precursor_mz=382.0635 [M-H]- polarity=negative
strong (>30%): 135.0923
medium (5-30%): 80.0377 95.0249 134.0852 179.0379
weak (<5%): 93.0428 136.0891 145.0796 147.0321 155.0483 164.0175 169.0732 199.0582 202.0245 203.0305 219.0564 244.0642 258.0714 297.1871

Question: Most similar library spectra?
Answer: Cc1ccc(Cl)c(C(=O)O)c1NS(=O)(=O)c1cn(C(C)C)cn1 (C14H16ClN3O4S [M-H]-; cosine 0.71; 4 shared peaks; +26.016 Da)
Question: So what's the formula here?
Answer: C16H18ClN3O4S
Question: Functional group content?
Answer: carboxylic acid; aniline nitrogen; sulfonamide; benzene ring; imidazole; aryl chloride
Question: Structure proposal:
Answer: CC1CCCc2nc(S(=O)(=O)N(C)c3cc(Cl)ccc3C(=O)O)cn21
Question: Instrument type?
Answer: Bruker timsTOF Pro 2
Question: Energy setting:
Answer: 60 eV
Question: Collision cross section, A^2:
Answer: 192.9
